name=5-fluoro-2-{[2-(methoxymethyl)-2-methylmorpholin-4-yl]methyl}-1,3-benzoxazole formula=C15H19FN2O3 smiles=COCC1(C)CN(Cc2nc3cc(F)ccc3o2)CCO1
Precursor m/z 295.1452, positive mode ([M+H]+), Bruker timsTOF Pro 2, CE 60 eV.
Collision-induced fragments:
m/z (Th)	rel_int (%)	label
86.0609	20.0	C4H8NO+
95.0299	36.5
98.0604	26.1	C5H8NO+
100.0761	19.4	C5H10NO+
102.0344	16.4
113.0839	17.3	C6H11NO+
122.0405	78.9	C7H5FN+
150.0355	100.0	C8H5FNO+
